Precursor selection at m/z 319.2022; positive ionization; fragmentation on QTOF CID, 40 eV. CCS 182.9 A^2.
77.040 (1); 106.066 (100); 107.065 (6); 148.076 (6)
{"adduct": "[M+H]+", "neutral_mass": "318.1943", "formula": "C18H26N2O3", "precursor_ion": "C18H27N2O3+", "fragments": "148.076 C9H10NO+, 106.066 C7H8N+", "smiles": "CCC1CN(Cc2ccc(NC(C)=O)cc2)CC2(CCOC2)O1", "name": "N-[4-({7-ethyl-2,6-dioxa-9-azaspiro[4.5]decan-9-yl}methyl)phenyl]acetamide"}
